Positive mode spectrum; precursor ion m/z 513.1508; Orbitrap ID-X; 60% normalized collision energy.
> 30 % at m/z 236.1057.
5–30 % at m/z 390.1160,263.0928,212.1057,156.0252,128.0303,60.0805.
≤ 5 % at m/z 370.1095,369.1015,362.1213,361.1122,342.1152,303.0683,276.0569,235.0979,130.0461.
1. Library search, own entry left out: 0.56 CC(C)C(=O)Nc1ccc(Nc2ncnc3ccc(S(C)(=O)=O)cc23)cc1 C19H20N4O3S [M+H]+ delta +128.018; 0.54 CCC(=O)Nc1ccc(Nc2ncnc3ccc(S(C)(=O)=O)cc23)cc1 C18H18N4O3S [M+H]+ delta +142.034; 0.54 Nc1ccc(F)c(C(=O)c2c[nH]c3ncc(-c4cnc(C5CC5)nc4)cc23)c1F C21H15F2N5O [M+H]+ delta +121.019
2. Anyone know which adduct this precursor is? [M+H]+
3. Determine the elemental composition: C24H22F2N6O3S
4. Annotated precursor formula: C24H23F2N6O3S+
5. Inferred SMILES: CCN(C)S(=O)(=O)Nc1ccc(F)c(C(=O)c2c[nH]c3ncc(-c4cnc(C5CC5)nc4)cc23)c1F
